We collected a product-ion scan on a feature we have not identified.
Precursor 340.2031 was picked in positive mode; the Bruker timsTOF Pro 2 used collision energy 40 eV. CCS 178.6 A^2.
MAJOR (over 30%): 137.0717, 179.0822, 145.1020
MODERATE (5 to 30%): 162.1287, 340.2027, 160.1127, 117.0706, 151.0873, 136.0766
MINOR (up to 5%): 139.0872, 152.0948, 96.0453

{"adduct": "[M+H]+", "neutral_mass": "339.1947", "formula": "C20H25N3O2", "rdbe": "10", "groups": "amide; benzene ring; pyrimidine", "smiles": "CCC1c2ccccc2CCN1C(=O)CCc1c(C)nc(=O)[nH]c1C", "name": "5-[3-(1-ethyl-1,2,3,4-tetrahydroisoquinolin-2-yl)-3-oxopropyl]-4,6-dimethyl-1,2-dihydropyrimidin-2-one"}
